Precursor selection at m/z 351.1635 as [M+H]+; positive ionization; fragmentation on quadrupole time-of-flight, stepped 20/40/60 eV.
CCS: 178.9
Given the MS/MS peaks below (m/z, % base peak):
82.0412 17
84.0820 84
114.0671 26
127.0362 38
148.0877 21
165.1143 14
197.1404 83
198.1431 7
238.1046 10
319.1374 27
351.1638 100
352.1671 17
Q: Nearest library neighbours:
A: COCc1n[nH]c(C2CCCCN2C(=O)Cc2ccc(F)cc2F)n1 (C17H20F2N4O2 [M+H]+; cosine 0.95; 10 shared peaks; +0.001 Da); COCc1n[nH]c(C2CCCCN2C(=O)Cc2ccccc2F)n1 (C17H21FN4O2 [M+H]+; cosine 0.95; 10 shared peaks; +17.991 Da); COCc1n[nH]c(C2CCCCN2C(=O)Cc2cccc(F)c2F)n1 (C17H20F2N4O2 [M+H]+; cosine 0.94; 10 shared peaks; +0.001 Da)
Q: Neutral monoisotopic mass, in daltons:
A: 350.1554
Q: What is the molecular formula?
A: C17H20F2N4O2
Q: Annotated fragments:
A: 319.1374 C16H17F2N4O+, 238.1046 C13H14F2NO+, 127.0362 C7H5F2+, 114.0671 C4H8N3O+, 84.0820 C5H10N+
Q: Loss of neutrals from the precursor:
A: CH4O (methanol) to 319.1374
Q: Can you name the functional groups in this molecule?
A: amide; methoxy; benzene ring; piperidine; aryl fluoride
Q: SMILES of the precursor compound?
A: COCc1n[nH]c(C2CCCCN2C(=O)Cc2cc(F)ccc2F)n1
